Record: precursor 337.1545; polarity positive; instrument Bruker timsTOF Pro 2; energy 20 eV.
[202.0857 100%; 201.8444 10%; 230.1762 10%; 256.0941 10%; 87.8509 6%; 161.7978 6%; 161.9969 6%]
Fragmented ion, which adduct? [M+H]+. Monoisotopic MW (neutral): 336.1474. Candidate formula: C20H20N2O3. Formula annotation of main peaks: 202.0857 C12H12NO2+. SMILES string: O=C(NC1COc2ccccc21)c1cccc(CN2CCCC2=O)c1.
